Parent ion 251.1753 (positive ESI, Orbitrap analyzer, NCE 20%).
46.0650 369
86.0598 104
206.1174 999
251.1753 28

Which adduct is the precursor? [M+H]+. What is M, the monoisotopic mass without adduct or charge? 250.1681. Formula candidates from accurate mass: C14H22N2O2 (-0.4 ppm), C9H23ClN6 (+3.0 ppm), C7H22N8S (-3.2 ppm), C11H23FN2O3 (-5.0 ppm). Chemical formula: C14H22N2O2. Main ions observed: 206.1174 C12H16NO2+, 86.0598 C4H8NO+, 46.0650 C2H8N+. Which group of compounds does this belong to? Benzenoids > Benzene and substituted derivatives > Phenoxy compounds. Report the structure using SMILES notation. CCN(C)C(=O)Oc1cccc(C(C)N(C)C)c1. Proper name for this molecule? rivastigmine.
